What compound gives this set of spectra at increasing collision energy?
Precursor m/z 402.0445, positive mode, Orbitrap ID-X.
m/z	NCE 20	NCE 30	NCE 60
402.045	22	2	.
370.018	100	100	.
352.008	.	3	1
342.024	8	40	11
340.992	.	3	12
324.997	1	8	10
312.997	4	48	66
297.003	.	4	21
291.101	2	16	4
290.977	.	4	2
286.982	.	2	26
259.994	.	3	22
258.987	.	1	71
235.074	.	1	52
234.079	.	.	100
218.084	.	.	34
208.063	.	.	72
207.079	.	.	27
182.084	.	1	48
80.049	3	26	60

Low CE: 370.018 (C17H13BrN3O2+) most intense. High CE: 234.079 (C15H10N2O+) most intense.
adduct: [M+H]+
formula: C18H16BrN3O3
smiles: c1c(Br)ccc2c1C(c1ccccn1)=NC(CCC(=O)OC)C(=O)N2
